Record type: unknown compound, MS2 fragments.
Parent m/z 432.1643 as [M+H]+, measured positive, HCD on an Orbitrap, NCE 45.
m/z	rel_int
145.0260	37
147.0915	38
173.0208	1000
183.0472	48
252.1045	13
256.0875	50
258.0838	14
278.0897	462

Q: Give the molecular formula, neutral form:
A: C21H20F3N5O2
Q: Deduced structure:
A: CC(C)c1cc(=O)nc(-n2nc(C3CC3)cc2NC(=O)c2ccccc2C(F)(F)F)[nH]1
